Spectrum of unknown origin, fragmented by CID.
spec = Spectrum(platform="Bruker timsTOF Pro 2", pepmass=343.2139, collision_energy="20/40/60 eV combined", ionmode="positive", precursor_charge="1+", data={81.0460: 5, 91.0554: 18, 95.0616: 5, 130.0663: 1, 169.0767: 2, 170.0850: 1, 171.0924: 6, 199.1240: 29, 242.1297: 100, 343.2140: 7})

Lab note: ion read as [M+H]+, so M = 343.2139 - 1.0073 = 342.2066 Da.
My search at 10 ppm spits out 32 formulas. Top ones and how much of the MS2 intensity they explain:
C10H28FN8O2P +2.7 ppm, 99%
C19H26N4O2 +3.1 ppm, 100%
C9H24F2N10O2 +4.2 ppm, 99%
C11H30N6O4S +5.0 ppm, 78%
C12H23FN10O +7.6 ppm, 95%
Consensus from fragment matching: C19H26N4O2 (+3.1 ppm error, RDBE 9).
Identify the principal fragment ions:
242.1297 C14H16N3O+, loss of C5H11NO
199.1240 C13H15N2+, loss of C6H12N2O2
95.0616 C5H7N2+, loss of C14H20N2O2
91.0554 C7H7+, loss of C12H20N4O2; benzyl/tropylium
81.0460 C4H5N2+, loss of C15H22N2O2
Fragmentation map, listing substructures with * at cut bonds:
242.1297 *C(=O)NCc1nccn1CCCc1ccccc1
199.1240 *Cc1nccn1CCCc1ccccc1
91.0554 *Cc1ccccc1
Solution: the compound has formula C19H26N4O2 and SMILES CC1COCCN1C(=O)NCc1nccn1CCCc1ccccc1.
